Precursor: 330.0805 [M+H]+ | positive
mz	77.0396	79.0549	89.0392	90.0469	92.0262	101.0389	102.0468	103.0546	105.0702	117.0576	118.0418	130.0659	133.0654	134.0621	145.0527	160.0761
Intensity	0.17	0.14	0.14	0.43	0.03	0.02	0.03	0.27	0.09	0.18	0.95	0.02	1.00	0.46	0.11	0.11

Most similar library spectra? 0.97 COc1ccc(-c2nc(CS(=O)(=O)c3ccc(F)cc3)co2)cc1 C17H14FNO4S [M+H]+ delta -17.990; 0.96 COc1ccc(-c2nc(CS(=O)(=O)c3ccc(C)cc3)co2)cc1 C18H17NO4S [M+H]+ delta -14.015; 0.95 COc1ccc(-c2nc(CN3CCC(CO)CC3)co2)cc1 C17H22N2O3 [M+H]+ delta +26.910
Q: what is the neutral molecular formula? C17H15NO4S
Key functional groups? sulfone; methoxy; benzene ring
Tentative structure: COc1ccc(-c2nc(CS(=O)(=O)c3ccccc3)co2)cc1
Compound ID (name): 4-[(benzenesulfonyl)methyl]-2-(4-methoxyphenyl)-1,3-oxazole
Instrument: Bruker timsTOF Pro 2
Energy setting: 60 eV
